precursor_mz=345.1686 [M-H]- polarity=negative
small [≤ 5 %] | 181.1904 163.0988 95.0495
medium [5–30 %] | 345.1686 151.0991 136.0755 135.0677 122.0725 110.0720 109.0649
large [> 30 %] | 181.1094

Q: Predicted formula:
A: C16H22N6O3
Q: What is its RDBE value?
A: 9
Q: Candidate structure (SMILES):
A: CCc1n[nH]c(C2CN(C(=O)CCc3nc(C4CC4)no3)CCO2)n1
Q: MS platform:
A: Bruker timsTOF Pro 2
Q: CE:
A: 20/40/60 eV combined
Q: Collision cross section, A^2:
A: 188.3
